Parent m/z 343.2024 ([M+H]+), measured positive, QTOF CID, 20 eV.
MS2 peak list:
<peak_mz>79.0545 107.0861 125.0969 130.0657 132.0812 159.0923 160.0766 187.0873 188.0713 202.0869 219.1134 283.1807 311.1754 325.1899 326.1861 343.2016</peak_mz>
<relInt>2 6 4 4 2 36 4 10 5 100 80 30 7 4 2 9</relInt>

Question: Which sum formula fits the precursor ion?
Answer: C20H27N2O3+
Question: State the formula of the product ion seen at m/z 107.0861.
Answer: C8H11+
Question: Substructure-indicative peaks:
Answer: 159.0923 = tryptophan immonium; 130.0657 = indolylmethyl (quinolinium)
Question: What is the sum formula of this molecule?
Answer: C20H26N2O3
Question: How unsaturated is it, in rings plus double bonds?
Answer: 9
Question: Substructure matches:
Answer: ester, amide, methoxy, benzene ring, indole
Question: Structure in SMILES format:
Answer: COC(=O)C(Cc1c[nH]c2ccccc12)NC(=O)CCC1CCCC1
